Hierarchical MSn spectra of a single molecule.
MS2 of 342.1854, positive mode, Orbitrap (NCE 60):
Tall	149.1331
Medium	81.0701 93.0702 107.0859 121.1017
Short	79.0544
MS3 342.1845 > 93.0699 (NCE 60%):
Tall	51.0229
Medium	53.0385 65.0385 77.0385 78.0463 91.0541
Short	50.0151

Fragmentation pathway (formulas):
C16H28N3O3S+ -(C9H19N3O3S)-> C7H9+
Adduct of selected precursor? [M+H]+. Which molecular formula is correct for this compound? C16H27N3O3S. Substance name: 4-(3-methyladamantane-1-carbonyl)piperazine-1-sulfonamide. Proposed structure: CC12CC3CC(C1)CC(C(=O)N1CCN(S(N)(=O)=O)CC1)(C3)C2.
